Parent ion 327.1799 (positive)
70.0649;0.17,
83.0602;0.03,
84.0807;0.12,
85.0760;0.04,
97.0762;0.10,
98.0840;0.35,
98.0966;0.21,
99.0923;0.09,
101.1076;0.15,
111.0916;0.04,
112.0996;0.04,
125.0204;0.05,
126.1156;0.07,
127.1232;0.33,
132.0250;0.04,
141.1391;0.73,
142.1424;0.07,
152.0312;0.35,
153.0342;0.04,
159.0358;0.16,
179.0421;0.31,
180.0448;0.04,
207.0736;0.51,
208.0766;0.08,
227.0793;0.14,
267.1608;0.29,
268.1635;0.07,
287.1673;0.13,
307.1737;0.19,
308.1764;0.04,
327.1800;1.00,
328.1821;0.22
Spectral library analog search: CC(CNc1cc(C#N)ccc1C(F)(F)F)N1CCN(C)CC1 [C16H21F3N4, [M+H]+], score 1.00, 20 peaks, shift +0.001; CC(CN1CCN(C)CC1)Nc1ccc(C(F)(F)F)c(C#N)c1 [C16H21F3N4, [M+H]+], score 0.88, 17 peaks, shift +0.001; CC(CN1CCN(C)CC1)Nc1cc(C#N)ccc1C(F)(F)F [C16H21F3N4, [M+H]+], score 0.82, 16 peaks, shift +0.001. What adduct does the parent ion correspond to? [M+H]+. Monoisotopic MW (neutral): 326.1718. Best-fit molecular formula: C16H21F3N4. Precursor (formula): C16H22F3N4+. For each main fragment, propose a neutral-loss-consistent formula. 267.1608 C16H19N4+, 207.0736 C11H9F2N2+, 179.0421 C9H5F2N2+, 152.0312 C8H4F2N+, 141.1391 C8H17N2+, 127.1232 C7H15N2+, 98.0966 C6H12N+, 98.0840 C5H10N2+. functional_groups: tertiary amine; aniline nitrogen; nitrile; benzene ring; piperazine; trifluoromethyl. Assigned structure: CC(CNc1ccc(C(F)(F)F)c(C#N)c1)N1CCN(C)CC1. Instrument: Bruker timsTOF Pro 2. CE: 20/40/60 eV combined. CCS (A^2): 173.4.
